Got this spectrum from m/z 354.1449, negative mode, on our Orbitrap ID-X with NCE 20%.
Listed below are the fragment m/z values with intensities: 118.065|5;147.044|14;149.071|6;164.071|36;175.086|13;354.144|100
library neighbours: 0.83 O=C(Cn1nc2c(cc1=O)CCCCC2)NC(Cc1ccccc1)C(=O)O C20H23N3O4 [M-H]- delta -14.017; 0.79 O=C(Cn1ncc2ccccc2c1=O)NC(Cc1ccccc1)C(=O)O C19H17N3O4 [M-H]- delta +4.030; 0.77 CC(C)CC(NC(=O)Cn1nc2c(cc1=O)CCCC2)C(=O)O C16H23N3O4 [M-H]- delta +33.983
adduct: [M-H]-
neutral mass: 355.1532
formula: C19H21N3O4
precursor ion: C19H20N3O4-
groups: carboxylic acid, amide, benzene ring
smiles: O=C(Cn1nc2c(cc1=O)CCCC2)NC(Cc1ccccc1)C(=O)O
